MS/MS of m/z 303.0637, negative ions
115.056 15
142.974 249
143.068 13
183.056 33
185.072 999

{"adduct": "[M-H]-", "formula": "C15H16N2OS2", "precursor_ion": "C15H15N2OS2-", "fragments": "142.974 C4H3N2S2-", "smiles": "CSc1sc(NC(=O)c2ccc3c(c2)CCC3)nc1C", "instrument": "Bruker timsTOF Pro 2", "collision_energy": "60 eV", "ccs": "178.8"}
